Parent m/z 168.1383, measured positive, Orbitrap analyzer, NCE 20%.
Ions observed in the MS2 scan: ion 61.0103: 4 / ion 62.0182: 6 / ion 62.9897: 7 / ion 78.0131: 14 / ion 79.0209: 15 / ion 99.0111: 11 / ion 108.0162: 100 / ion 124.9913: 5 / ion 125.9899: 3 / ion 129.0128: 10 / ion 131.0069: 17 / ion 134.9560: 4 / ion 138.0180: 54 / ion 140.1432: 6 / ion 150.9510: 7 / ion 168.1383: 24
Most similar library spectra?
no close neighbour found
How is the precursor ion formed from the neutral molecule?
[M+H-H2O]+
Neutral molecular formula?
C10H19NO2
Peak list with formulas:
140.1432 C9H18N+
Please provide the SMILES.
C1C(C(=O)O)CCCN1CC(C)C
